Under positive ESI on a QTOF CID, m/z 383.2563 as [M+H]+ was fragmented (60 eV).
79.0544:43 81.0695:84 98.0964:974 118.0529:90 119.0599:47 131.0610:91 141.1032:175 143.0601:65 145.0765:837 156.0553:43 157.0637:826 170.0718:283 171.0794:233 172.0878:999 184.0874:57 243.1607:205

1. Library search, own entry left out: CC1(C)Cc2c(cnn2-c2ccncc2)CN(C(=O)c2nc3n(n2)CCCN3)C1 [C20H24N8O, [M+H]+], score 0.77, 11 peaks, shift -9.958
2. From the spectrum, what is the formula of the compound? C21H30N6O
3. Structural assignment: c1cc(-n2ncc3c2CC(C)(C)CN(C(=O)NC2CCCCNC2)C3)ccn1
